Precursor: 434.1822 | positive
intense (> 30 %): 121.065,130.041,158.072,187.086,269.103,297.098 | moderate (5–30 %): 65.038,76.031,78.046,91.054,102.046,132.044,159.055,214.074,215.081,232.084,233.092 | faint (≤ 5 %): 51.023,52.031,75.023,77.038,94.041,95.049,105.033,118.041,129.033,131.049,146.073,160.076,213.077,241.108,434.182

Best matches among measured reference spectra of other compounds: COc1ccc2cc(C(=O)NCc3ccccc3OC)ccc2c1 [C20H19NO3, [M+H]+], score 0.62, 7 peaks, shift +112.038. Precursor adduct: [M+H]+. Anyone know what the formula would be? C23H23N5O4. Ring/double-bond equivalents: 15. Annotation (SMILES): CCOc1ccc(-c2cc3c(=O)n(CC(=O)NCc4cccc(OC)c4)ncn3n2)cc1. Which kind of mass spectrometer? Orbitrap ID-X, MSn scans merged into one pseudo-MS2. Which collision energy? merged NCE 15/20/40/60.
